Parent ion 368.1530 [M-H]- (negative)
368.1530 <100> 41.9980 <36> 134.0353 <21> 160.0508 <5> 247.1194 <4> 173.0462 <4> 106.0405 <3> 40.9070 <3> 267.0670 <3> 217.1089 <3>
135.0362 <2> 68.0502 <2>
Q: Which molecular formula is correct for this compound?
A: C19H20FN5O2
Q: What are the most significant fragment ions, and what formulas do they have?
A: 173.0462 C8H5N4O-; 160.0508 C8H6N3O-
Q: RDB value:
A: 12
Q: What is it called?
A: 5-[3-(4-FLUOROPHENYL)-1,2,4-OXADIAZOL-5-YL]-N-[2-(MORPHOLIN-4-YL)ETHYL]PYRIDIN-2-AMINE
Q: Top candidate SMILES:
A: c1nc(NCCN2CCOCC2)ccc1-c1nc(-c2ccc(F)cc2)no1
Q: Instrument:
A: Orbitrap ID-X
Q: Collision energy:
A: stepped or merged NCE 20/45/60
